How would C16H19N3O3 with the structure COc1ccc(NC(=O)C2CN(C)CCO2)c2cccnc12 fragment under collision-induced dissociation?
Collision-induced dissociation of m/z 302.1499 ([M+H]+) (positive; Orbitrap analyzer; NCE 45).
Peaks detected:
5–30 %: [72.0806 [C4H10N+], 160.0760 [C10H10NO+], 186.0426 [C10H6N2O2+], 203.0817 [C11H11N2O2+]]
> 30 %: [70.0650 [C4H8N+], 100.0756 [C5H10NO+], 201.0661 [C11H9N2O2+]]
